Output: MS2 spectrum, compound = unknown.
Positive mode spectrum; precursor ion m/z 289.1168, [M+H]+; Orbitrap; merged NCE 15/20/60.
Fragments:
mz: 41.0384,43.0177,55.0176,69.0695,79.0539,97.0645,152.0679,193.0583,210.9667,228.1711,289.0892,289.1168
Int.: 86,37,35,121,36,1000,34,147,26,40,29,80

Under [M+H]+, neutral M equals 289.1168 - 1.0073 = 288.1095 Da.
Taking C13H15F3N2O2 from the 17 candidates at 5 ppm (+3.3 ppm error, RDBE 6).
With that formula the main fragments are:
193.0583 C7H8F3N2O+, loss of C6H8O
97.0645 C6H9O+, loss of C7H7F3N2O
79.0539 C6H7+, loss of C7H9F3N2O2
69.0695 C5H9+, loss of C8H7F3N2O2
55.0176 C3H3O+, loss of C10H13F3N2O
43.0177 C2H3O+, loss of C11H13F3N2O
41.0384 C3H5+, loss of C10H11F3N2O2
Fragment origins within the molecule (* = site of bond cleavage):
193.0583 *Nc1cccn(CC(F)(F)F)c1=O
97.0645 *C(=O)C1CC1(C)C
69.0695 *C1CC1(C)C
Formula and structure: C13H15F3N2O2; CC1(C)CC1C(=O)Nc1cccn(CC(F)(F)F)c1=O
Isomers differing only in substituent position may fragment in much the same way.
